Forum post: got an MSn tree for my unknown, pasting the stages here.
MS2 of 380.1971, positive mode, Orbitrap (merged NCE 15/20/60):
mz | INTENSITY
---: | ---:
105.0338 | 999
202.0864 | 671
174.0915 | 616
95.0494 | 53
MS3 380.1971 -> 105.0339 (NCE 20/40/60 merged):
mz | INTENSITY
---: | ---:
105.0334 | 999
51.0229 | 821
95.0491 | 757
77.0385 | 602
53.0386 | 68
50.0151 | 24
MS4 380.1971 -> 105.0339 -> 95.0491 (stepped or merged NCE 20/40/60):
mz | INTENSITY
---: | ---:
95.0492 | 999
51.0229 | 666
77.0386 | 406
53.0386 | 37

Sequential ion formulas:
C22H26N3O3+ -(C15H21N3O2)-> C7H5O+
Question: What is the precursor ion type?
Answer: [M+H]+
Question: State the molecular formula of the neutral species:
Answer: C22H25N3O3
Question: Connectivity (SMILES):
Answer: c1ccccc1C(=O)N1CCCC1C(=O)Nc1ccc(CC(=O)N(C)C)cc1
